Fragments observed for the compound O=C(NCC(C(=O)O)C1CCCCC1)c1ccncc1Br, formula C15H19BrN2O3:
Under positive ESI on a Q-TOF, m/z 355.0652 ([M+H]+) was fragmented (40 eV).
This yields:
m/z;RelativeIntensity;label
79.043;21;C5H5N+
156.953;128;C5H4BrN+
157.960;147;C5H5BrN+
183.940;27;C6H3BrNO+
184.948;124;C6H4BrNO+
184.971;26;C6H6BrN2+
200.966;33;C6H6BrN2O+
212.967;999;C7H6BrN2O+
355.066;147;C15H20BrN2O3+
CCS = 180.6
